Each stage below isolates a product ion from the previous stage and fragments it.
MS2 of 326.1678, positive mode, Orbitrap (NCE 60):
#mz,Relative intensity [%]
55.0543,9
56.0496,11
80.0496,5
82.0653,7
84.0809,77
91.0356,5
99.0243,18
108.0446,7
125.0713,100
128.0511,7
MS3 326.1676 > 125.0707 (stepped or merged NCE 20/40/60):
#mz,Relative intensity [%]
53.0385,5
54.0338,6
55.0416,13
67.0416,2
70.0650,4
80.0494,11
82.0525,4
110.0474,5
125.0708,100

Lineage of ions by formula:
C16H22F2N3O2+ -(C10H13F2NO)-> C6H9N2O+
Ion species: [M+H]+
Determine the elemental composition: C16H21F2N3O2
Structure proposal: CCc1cnc(OC2CCN(C(=O)C3CC(F)(F)C3)CC2)nc1
